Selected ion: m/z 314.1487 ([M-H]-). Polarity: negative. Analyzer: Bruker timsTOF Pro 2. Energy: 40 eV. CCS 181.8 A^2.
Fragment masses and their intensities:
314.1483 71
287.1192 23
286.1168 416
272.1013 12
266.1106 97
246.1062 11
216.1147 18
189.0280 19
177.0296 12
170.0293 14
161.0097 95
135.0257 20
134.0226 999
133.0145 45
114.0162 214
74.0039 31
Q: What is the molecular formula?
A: C15H20F3N3O
Q: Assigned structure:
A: O=C(NCC1CCN(C2CC2)CC1)c1c[nH]c(C(F)(F)F)c1
